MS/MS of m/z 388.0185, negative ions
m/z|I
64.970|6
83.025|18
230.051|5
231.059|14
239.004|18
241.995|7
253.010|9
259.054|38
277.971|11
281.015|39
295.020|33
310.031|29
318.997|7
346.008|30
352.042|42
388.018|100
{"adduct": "[M-H]-", "candidate_formulas": "C13H5F2N9O2S (+0.7 ppm), C15H11N5O4S2 (+1.4 ppm), C11H20Cl2F3NO2S2 (-1.8 ppm), C14H16ClN3O4S2 (-3.3 ppm), C12H9F2N5O6S (+4.2 ppm); 99 CHNOPSFCl formulas within 5 ppm", "formula": "C14H16ClN3O4S2", "class": "Benzenesulfonamides", "name": "PIK-93", "smiles": "O=C(C)Nc1nc(C)c(-c2ccc(Cl)c(S(=O)(=O)NCCO)c2)s1", "instrument": "Orbitrap ID-X", "collision_energy": "30% (normalized)"}
